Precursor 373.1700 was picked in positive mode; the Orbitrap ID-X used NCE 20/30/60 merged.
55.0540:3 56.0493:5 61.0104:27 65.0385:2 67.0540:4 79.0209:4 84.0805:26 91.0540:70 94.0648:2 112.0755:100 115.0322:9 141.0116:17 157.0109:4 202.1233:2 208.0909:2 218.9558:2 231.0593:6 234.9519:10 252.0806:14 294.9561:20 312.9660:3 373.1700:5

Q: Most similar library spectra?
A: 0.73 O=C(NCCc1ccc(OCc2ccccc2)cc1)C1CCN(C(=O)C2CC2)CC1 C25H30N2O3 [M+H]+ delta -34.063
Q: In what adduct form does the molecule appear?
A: [M+H]+
Q: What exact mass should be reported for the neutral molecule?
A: 372.1620
Q: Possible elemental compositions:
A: C19H30ClO3P (+1.7 ppm), C19H24N4O2S (+2.0 ppm), C16H22F2N4O4 (+4.9 ppm); 40 CHNOPSFCl formulas within 5 ppm
Q: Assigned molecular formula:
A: C19H24N4O2S
Q: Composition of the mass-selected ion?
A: C19H25N4O2S+
Q: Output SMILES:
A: Cc1csc(NC(=O)C2CCN(C(=O)N(C)Cc3ccccc3)CC2)n1
Q: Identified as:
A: H3B-120
